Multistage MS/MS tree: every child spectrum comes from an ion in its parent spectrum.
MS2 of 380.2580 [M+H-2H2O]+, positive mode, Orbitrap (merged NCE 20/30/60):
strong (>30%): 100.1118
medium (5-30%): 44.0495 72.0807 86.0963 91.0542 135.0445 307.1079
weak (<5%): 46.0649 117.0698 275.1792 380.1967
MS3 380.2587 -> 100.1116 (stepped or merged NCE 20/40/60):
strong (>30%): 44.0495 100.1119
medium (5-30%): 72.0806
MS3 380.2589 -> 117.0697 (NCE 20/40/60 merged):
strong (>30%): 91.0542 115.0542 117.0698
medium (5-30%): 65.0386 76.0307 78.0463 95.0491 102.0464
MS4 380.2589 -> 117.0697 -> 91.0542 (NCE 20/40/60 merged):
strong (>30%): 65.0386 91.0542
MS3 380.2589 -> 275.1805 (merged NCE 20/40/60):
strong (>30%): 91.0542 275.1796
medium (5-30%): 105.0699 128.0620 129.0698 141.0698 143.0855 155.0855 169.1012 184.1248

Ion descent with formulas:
C25H34NO2+ -(C19H20O2)-> C6H14N+
C25H34NO2+ -(C16H25NO2)-> C9H9+ -(C2H2)-> C7H7+
C25H34NO2+ -(C4H11NO2)-> C21H23+
Question: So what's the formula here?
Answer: C25H37NO4
Question: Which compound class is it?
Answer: Lipids and lipid-like molecules > Fatty Acyls > Eicosanoids
Question: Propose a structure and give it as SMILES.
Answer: CCNC(=O)CCCC=CCC1C(O)CC(O)C1C=CC(O)CCc1ccccc1
Question: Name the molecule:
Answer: Bimatoprost
